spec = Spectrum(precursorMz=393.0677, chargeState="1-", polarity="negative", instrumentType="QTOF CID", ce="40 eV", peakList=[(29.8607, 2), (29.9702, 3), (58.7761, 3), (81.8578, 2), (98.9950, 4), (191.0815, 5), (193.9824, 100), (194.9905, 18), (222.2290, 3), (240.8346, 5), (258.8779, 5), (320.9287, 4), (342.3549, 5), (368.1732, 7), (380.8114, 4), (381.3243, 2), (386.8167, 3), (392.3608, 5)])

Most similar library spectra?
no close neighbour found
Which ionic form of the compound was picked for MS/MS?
[M-H]-
Enter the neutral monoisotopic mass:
394.0754
Formulas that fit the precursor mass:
C18H19ClN2O4S (-1.1 ppm), C14H17F6O4P (-4.8 ppm), C13H25Cl2O7P (+8.8 ppm), C12H17F2N6O3PS (-9.8 ppm); 212 CHNOPSFCl formulas within 10 ppm
Give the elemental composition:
C18H19ClN2O4S
SMILES:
O=C(O)CCN(C(=O)c1cnc(-c2ccccc2Cl)s1)C1CCOCC1
